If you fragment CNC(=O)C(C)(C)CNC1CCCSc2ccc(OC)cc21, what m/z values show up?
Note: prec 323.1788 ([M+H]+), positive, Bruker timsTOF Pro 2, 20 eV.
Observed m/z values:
ProductMz | 193.069 | 323.179 | 165.037 | 131.118
RelativeIntensity | 1.00 | 0.20 | 0.19 | 0.16
CCS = 179.7
